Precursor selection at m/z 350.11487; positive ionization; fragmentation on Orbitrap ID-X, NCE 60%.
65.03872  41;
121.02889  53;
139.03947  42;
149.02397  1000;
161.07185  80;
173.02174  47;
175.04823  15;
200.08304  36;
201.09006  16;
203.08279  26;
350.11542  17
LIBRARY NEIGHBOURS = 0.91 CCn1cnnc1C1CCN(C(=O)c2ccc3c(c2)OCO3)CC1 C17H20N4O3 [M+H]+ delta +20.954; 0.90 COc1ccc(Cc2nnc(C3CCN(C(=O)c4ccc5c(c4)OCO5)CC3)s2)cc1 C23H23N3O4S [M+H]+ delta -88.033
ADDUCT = [M+H]+
NEUTRAL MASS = 349.1063
FORMULA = C19H15N3O4
SMILES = Cn1nc(-c2ccc(NC(=O)c3ccc4c(c3)OCO4)cc2)ccc1=O
